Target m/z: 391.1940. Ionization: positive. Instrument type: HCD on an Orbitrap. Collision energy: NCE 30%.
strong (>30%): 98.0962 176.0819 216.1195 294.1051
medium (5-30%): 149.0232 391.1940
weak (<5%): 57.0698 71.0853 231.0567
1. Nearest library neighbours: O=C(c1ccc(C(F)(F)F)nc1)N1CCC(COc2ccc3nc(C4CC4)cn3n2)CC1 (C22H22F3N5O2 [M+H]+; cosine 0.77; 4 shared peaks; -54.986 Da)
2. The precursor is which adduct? [M+H]+
3. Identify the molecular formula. C20H24F2N4O2
4. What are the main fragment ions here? 216.1195 C11H16F2NO+; 176.0819 C9H10N3O+; 98.0962 C6H12N+
5. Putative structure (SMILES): O=C(C1CC(F)(F)C1)N1CCC(COc2ccc3nc(C4CC4)cn3n2)CC1
